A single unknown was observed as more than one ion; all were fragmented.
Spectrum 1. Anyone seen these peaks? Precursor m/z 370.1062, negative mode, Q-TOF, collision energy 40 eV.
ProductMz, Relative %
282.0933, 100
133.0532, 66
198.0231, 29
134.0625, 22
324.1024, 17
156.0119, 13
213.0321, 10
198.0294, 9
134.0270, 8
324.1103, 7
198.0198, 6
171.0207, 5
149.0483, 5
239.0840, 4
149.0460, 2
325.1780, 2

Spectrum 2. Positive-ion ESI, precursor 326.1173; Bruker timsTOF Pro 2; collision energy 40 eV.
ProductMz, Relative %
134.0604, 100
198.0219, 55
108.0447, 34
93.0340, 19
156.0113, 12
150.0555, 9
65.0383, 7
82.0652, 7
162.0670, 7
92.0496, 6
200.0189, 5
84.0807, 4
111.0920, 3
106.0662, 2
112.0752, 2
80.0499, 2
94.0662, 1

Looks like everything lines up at 325.1080 from 370.1062 as [M+HCOO]-; 325.1100 from 326.1173 as [M+H]+ neutral.
Which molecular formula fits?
C14H19N3O4S
Top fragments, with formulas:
from the [M+HCOO]- precursor, 324.1024 C14H18N3O4S-; 282.0933 C12H16N3O3S-; 198.0231 C8H8NO3S-; 134.0625 C8H8NO-; 133.0532 C8H7NO-
SMILES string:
CC(=O)Nc1ccc(S(=O)(=O)N2CCC(C(N)=O)CC2)cc1
